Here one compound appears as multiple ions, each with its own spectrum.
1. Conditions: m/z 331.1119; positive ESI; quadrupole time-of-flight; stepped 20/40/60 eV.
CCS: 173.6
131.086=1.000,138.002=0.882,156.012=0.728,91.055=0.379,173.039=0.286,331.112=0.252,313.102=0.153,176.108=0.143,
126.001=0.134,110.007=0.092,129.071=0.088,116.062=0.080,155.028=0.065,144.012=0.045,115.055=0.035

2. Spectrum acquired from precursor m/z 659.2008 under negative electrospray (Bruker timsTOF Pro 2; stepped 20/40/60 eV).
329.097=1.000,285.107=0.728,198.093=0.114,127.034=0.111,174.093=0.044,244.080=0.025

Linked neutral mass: 330.1046 from 331.1119 as [M+H]+, 330.1040 from 659.2008 as [2M-H]-
Q: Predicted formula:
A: C17H18N2O3S
Q: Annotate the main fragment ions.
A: from the [2M-H]- precursor, 329.097 C17H17N2O3S-; 285.107 C16H17N2OS-; 174.093 C11H12NO-; 127.034 C5H7N2S-
Q: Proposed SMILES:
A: O=C(O)c1csc(CCNC(=O)C2CCc3ccccc3C2)n1
